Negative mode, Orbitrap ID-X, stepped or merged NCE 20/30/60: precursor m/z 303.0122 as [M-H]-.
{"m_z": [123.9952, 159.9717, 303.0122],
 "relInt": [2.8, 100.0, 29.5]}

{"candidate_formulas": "C9H12Cl2F2N2O3 (+0.6 ppm), C10H7ClF6N2 (-2.4 ppm), C12H14Cl2N2OS (-3.0 ppm); 39 CHNOPSFCl formulas within 5 ppm", "formula": "C12H14Cl2N2OS", "precursor_ion": "C12H13Cl2N2OS-", "smiles": "N(CC1CCCO1)C(=S)Nc1ccc(Cl)c(Cl)c1"}
